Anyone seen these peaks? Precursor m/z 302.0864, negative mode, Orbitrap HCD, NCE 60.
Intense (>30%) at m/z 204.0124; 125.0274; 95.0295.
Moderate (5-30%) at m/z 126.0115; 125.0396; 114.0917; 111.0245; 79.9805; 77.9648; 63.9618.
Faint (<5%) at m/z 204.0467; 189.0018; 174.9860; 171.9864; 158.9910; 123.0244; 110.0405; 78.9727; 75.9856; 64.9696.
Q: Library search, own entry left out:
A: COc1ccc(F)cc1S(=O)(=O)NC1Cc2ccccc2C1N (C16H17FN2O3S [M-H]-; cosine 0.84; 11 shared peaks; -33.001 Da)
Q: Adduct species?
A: [M-H]-
Q: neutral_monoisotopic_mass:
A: 303.0941
Q: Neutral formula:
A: C13H18FNO4S
Q: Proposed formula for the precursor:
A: C13H17FNO4S-
Q: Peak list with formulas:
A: 79.9805 H2NO2S-; 77.9648 NO2S-; 63.9618 O2S-
Q: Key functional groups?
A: alcohol, methoxy, sulfonamide, benzene ring, aryl fluoride
Q: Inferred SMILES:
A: COc1ccc(F)cc1S(=O)(=O)NCC1(O)CCCC1
